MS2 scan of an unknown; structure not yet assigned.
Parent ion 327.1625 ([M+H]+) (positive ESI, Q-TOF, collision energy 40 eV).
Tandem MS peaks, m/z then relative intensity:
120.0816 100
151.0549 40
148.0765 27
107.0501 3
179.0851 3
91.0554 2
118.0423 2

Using [M+H]+, the arithmetic 327.1625 - 1.0073 gives 326.1552 Da for M.
Neutral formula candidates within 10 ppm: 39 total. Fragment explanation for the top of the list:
C20H23ClN2 +0.8 ppm, 100%
C18H19FN4O +2.9 ppm, 100%
C18H22N4S -4.0 ppm, 100%
The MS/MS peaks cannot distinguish C18H19FN4O from C20H23ClN2. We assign C18H19FN4O (+2.9 ppm error, RDBE 11).
Fragment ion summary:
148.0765 C9H10NO+, loss of C9H10FN3
107.0501 C7H7O+, loss of C11H13FN4
Here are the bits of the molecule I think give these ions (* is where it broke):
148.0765 *Cc1ccc(C(=O)NC)cc1
107.0501 *C(=O)c1ccc(*)cc1
Top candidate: 4-{[(1-ethyl-5-fluoro-1H-1,3-benzodiazol-2-yl)amino]methyl}-N-methylbenzamide, C18H19FN4O, SMILES CCn1c(NCc2ccc(C(=O)NC)cc2)nc2cc(F)ccc21
